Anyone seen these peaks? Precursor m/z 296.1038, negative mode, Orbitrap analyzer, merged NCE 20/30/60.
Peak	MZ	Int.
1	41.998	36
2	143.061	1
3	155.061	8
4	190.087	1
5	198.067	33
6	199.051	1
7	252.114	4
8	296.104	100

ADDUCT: [M-H]-
CANDIDATE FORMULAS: C16H15N3O3 (-0.9 ppm), C12H19F3NO2P (+1.8 ppm), C8H17ClFN7O2 (-1.9 ppm); 17 CHNOPSFCl formulas within 5 ppm
FORMULA: C16H15N3O3
FRAGMENTS: 252.114 C15H14N3O-; 198.067 C11H8N3O-; 155.061 C10H7N2-; 41.998 CNO-
RDBE: 11
SMILES: c1cccc(-c2ccc(C(=O)NCC3(C(=O)O)CC3)cn2)n1
